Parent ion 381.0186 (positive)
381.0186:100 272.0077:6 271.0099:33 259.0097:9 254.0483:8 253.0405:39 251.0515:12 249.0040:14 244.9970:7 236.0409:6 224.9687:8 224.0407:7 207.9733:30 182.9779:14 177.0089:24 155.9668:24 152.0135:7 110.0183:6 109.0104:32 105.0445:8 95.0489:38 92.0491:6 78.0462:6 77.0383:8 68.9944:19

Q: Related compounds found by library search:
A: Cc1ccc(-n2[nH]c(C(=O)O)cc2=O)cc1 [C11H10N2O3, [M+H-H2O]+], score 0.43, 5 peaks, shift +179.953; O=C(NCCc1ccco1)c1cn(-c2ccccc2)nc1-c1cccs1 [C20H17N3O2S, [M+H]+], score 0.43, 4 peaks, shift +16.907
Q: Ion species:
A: [M+H]+
Q: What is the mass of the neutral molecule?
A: 380.0110
Q: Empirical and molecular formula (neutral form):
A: C16H8ClF3N4S
Q: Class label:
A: Aryl thioethers
Q: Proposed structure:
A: FC(F)(F)c1nnc2c(Sc3ccccc3)nc3ccc(Cl)cc3n12
Q: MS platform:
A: Orbitrap ID-X
Q: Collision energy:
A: NCE 20/60 merged
